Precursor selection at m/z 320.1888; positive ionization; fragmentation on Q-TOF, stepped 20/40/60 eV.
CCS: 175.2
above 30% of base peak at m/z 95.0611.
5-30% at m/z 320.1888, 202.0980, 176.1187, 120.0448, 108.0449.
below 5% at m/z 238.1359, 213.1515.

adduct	[M+H]+
formula	C16H22FN5O
smiles	Cc1[nH]ccc1C(=O)NCC1CC(F)CN1Cc1cnn(C)c1
